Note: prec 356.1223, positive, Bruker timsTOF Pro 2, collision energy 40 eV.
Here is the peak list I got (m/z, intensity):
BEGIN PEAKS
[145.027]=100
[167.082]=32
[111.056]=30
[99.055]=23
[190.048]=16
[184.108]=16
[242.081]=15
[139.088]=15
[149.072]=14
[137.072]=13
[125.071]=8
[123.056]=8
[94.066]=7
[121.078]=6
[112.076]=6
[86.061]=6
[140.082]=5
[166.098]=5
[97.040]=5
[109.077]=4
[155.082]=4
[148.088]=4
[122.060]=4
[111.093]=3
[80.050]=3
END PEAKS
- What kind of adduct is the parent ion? [M+H]+
- exact_mass_neutral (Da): 355.1144
- Can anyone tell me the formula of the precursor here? C16H17F3N3O3+
- Assign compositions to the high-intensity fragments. 190.048 C8H7F3NO+, 145.027 C7H4F3+, 99.055 C4H7N2O+
- Formula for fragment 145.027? C7H4F3+
- Fragment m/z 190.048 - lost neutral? C8H10N2O2
- Formula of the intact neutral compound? C16H16F3N3O3
- Compute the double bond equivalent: 9
- Which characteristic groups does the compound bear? amide; benzene ring; pyrazole; aryl fluoride
- Enter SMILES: Cn1cc(OC2COCC2NC(=O)Cc2cc(F)c(F)cc2F)cn1
